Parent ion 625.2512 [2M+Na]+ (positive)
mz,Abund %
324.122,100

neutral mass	301.1314
formula	C17H19NO4
instrument	Bruker timsTOF Pro 2
collision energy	40 eV
ccs	244.1
